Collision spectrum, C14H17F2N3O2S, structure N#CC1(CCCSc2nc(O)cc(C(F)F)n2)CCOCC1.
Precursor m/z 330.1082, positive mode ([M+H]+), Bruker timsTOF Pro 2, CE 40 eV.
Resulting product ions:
# 质荷比  相对强度
77.039  41
79.055  93
80.050  60
81.071  114
91.055  74
94.066  69
95.086  137
105.071  70
106.066  30
107.073  55
107.086  41
120.026  160
122.097  491
124.113  53
131.008  30
152.107  30
159.003  58
161.983  482
179.009  999
330.109  37
Ion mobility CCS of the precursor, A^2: 172.0
